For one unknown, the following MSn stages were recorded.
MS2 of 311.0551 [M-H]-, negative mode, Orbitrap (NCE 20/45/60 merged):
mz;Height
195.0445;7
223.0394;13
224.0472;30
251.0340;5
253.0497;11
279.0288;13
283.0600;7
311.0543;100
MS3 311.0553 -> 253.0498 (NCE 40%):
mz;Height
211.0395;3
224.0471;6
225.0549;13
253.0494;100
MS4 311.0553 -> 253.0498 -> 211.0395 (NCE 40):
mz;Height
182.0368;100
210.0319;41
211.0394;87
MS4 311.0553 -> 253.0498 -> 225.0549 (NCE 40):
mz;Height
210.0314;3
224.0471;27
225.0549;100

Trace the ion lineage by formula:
C17H11O6- -(C2H2O2)-> C15H9O4- -(C2H2O)-> C13H7O3-
C17H11O6- -(C2H2O2)-> C15H9O4- -(CO)-> C14H9O3-
{"formula": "C17H12O6", "class": "Benzenoids > Anthracenes > Anthracenecarboxylic acids and derivatives", "smiles": "COC(=O)c1c(O)cc2c(c1C)C(=O)c1c(O)cccc1C2=O", "name": "aloesaponarin I"}
